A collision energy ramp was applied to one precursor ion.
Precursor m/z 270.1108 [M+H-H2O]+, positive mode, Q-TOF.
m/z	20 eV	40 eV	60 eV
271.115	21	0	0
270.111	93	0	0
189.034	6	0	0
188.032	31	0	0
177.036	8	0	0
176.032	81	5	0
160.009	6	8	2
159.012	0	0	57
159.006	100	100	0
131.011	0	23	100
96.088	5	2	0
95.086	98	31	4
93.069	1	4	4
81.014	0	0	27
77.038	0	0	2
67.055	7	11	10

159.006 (C7H2F3O+) is most intense at low collision energy but is overtaken by 131.011 (C6H2F3+) at high collision energy.
FRAGMENTS: 188.032 C8H5F3NO+, 176.032 C7H5F3NO+, 159.006 C7H2F3O+, 131.011 C6H2F3+, 95.086 C7H11+, 67.055 C5H7+
FORMULA: C14H16F3NO2
SMILES: O=C(NCC(O)C1CCCC1)c1cc(F)c(F)c(F)c1
